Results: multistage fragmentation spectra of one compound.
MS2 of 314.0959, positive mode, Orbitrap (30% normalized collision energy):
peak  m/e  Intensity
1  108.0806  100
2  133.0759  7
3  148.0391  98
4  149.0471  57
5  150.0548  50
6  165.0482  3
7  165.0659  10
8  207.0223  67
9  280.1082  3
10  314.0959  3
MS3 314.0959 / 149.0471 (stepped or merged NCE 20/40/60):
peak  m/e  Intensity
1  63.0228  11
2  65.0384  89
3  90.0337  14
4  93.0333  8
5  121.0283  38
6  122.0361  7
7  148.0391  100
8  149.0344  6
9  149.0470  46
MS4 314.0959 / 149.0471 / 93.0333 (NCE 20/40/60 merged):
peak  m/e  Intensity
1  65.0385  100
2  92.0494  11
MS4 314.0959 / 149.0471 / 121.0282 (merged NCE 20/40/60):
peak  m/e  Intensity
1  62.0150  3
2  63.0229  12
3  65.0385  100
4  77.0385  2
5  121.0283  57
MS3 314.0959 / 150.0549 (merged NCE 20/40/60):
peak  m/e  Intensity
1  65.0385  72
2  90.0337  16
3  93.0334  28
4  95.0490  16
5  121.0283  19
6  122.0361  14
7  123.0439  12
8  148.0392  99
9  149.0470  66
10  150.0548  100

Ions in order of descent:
C16H16N3O2S+, minus C8H9N2S gives C8H7NO2+, minus C2H2NO gives C6H5O+
C16H16N3O2S+, minus C8H9N2S gives C8H7NO2+, minus CH2N gives C7H5O2+
C16H16N3O2S+, minus C8H8N2S gives C8H8NO2+
Adduct	[M+H]+
Formula	C16H15N3O2S
Smiles	c1cc(C=NNC(=S)Nc2cccc(C)c2)cc2c1OCO2
